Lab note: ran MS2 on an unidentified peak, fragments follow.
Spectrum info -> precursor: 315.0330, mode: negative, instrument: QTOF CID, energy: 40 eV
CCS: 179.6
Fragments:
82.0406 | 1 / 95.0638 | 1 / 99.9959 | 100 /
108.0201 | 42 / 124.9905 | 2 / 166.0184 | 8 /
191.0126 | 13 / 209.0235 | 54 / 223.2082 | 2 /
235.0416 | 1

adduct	[M-H]-
formula	C11H13ClN4O3S
smiles	CS(=O)(=O)CCn1ccc(NC(=O)c2cc(Cl)c[nH]2)n1
